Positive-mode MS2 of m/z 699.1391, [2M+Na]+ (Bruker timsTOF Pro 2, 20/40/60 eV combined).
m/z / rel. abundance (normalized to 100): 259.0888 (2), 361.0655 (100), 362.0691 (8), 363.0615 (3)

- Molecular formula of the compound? C15H18N2O3S2
- How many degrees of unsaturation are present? 8
